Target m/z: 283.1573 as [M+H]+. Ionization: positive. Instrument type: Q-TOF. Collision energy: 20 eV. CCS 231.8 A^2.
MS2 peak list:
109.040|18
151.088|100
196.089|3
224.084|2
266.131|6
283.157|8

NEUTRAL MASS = 282.1492
PRECURSOR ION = C13H20FN4O2+
FRAGMENTS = 266.131 C13H17FN3O2+
NEUTRAL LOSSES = H3N (ammonia) to 266.131
FORMULA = C13H19FN4O2
RDBE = 6
GROUPS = amide, pyrrolidine, pyrazole
NAME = (2S,4R)-4-fluoro-1-[5-methyl-1-(propan-2-yl)-1H-pyrazole-4-carbonyl]pyrrolidine-2-carboxamide
SMILES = Cc1c(C(=O)N2CC(F)CC2C(N)=O)cnn1C(C)C
